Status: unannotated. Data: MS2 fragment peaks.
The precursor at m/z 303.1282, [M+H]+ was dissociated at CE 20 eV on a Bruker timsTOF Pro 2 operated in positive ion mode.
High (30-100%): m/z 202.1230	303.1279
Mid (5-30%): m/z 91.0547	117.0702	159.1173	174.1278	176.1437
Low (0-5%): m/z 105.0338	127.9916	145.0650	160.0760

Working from [M+H]+: M = 303.1282 - 1.0073 = 302.1209 Da.
Of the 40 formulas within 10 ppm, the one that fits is C15H18N4OS (+2.6 ppm, RDBE 9).
Main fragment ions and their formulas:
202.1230 C13H16NO+, loss of C2H3N3S
176.1437 C12H18N+, loss of C3HN3OS
174.1278 C12H16N+, loss of C3H3N3OS
159.1173 C12H15+, loss of C3H4N4OS
117.0702 C9H9+, loss of C6H10N4OS
105.0338 C7H5O+, loss of C8H14N4S
91.0547 C7H7+, loss of C8H12N4OS; benzyl/tropylium
Observed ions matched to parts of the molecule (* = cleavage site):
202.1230 *C(=O)N1CC(C)(C)CC1c1ccccc1
176.1437 *N1CC(C)(C)CC1c1ccccc1
174.1278 *N1CC(C)(C)CC1c1ccccc1
159.1173 *CC(C)(C)CC(*)c1ccccc1
Record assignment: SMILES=CC1(C)CC(c2ccccc2)N(C(=O)Nc2cnns2)C1; formula=C15H18N4OS
Why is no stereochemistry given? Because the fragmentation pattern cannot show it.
